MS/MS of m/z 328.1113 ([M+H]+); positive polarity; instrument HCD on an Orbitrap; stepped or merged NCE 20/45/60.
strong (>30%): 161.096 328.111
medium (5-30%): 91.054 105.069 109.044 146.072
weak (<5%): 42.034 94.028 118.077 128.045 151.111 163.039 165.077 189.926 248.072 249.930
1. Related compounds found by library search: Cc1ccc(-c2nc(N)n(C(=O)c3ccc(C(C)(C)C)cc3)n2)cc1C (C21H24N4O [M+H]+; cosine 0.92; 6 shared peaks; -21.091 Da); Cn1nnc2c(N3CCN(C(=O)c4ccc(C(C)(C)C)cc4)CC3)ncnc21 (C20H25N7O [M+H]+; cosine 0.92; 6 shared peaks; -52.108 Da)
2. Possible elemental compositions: C17H17N3O2S (-0.4 ppm), C8H19FN7O2PS (-0.7 ppm), C15H19FNO4P (+1.4 ppm), C14H15F2N3O4 (+2.9 ppm), C18H18NO3P (+4.9 ppm); 29 CHNOPSFCl formulas within 5 ppm
3. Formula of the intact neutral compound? C17H17N3O2S
4. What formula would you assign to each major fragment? 161.096 C11H13O+
5. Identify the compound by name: 4-tert-butyl-N-[5-(2-furyl)-1,3,4-thiadiazol-2-yl]benzamide
6. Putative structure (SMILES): CC(C)(C)c1ccc(C(=O)Nc2nnc(-c3ccco3)s2)cc1
